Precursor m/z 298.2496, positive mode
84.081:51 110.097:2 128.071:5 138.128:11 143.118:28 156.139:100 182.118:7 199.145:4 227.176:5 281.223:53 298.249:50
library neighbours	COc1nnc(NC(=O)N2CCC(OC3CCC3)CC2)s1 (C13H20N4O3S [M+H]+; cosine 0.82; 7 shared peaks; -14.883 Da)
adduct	[M+H]+
formula	C16H31N3O2
fragments	281.223 C16H29N2O2+, 227.176 C12H23N2O2+, 182.118 C10H16NO2+, 156.139 C9H18NO+, 143.118 C7H15N2O+, 138.128 C9H16N+, 128.071 C6H10NO2+, 84.081 C5H10N+
rdbe	3
name	N-(2-amino-2-ethylbutyl)-3-cyclobutoxypiperidine-1-carboxamide
smiles	CCC(N)(CC)CNC(=O)N1CCCC(OC2CCC2)C1
instrument	Bruker timsTOF Pro 2
collision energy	20/40/60 eV combined
ccs	172.1
